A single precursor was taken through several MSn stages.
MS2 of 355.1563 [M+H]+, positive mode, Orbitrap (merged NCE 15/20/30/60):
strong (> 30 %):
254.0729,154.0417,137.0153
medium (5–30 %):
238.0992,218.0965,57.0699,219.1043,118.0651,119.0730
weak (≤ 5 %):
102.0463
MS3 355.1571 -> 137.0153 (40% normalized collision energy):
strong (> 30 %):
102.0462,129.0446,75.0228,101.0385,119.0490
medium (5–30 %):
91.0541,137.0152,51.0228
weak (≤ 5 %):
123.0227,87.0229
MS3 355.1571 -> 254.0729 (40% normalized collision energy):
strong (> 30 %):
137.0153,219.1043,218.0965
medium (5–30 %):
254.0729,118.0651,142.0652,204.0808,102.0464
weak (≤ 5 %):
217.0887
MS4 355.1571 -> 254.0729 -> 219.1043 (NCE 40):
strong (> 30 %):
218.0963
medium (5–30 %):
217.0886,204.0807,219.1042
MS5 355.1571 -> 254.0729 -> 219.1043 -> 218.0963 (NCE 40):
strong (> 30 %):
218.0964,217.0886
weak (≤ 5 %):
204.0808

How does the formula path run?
C21H24ClN2O+ -(C13H18N2O)-> C8H6Cl+
C21H24ClN2O+ -(C5H11NO)-> C16H13ClN+ -(Cl)-> C16H13N+ -(H)-> C16H12N+
Formula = C21H23ClN2O
Class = Organoheterocyclic compounds > Indoles and derivatives > Indoles
Smiles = C(=O)(CC(C)C)NCC(c1ccccc1Cl)c1c[nH]c2ccccc12
Name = N-[2-(2-chlorophenyl)-2-(1H-indol-3-yl)ethyl]-3-methylbutanamide
